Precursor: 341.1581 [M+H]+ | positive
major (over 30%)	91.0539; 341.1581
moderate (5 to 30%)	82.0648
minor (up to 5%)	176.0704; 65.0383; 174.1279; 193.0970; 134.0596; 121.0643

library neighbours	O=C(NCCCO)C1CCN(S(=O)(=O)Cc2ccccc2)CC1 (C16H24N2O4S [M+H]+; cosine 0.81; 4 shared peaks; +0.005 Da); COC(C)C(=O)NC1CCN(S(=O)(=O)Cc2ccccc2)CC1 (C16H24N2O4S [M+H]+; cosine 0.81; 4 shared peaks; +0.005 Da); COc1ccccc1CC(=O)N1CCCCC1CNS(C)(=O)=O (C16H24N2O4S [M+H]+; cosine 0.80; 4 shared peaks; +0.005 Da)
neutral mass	340.1511
formula	C16H19F3N4O
diagnostic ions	91.0539 = benzyl/tropylium
groups	tertiary amine, benzene ring, piperidine, trifluoromethyl
smiles	Cn1c(C(F)(F)F)nn(C2CCN(Cc3ccccc3)CC2)c1=O
instrument	Orbitrap ID-X
collision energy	merged NCE 20/45/60
